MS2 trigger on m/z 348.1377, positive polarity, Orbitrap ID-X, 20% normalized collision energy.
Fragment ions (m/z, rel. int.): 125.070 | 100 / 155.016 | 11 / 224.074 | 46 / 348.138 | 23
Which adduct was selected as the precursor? [M+H]+. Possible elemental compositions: C17H21N3O3S (+0.2 ppm), C15H23FNO5P (+1.8 ppm), C9H25N5O5S2 (+2.1 ppm), C11H24Cl2FN5O2 (+3.8 ppm), C22H18FNO2 (-5.0 ppm); 37 CHNOPSFCl formulas within 5 ppm. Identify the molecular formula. C17H21N3O3S. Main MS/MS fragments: 224.074 C11H14NO2S+; 155.016 C7H7O2S+; 125.070 C6H9N2O+. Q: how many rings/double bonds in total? 9. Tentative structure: C1CN(S(=O)(=O)c2ccc(C)cc2)CC1Oc1cc(C)nc(C)n1.
